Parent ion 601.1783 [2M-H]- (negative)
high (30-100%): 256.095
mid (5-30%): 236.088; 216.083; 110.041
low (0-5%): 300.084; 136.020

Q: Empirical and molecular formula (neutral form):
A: C14H14F3NO3
Q: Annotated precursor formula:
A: C28H27F6N2O6-
Q: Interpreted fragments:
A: 256.095 C13H13F3NO-; 216.083 C13H11FNO-; 110.041 C6H5FN-
Q: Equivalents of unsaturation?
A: 7
Q: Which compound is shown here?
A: 5-(4,4-difluorocyclohexaneamido)-2-fluorobenzoic acid
Q: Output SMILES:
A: C1CC(F)(F)CCC1C(=O)Nc1ccc(F)c(C(=O)O)c1
Q: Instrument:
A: Bruker timsTOF Pro 2
Q: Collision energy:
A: 60 eV
Q: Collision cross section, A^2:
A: 239.7
